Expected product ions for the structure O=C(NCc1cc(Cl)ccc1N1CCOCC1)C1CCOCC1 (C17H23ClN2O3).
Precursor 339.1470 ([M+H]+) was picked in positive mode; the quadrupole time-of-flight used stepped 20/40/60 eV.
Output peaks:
abundant, over 30%	210.0688 [C11H13ClNO+], 339.1480 [C17H24ClN2O3+]
less abundant, 5 to 30%	85.0659 [C5H9O+], 113.0606 [C6H9O2+], 117.0579 [C8H7N+], 131.0735 [C9H9N+], 144.0814 [C10H10N+], 145.0888 [C10H11N+], 152.0270 [C8H7ClN+], 154.0427 [C8H9ClN+], 168.0579 [C9H11ClN+], 180.0583 [C10H11ClN+], 182.0739 [C10H13ClN+], 198.0689 [C10H13ClNO+]
low abundance, up to 5%	114.0921 [C6H12NO+], 125.0160 [C7H6Cl+], 130.0658 [C9H8N+], 142.0870 [C7H12NO2+], 166.0426 [C9H9ClN+], 167.0501
CCS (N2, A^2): 180.5
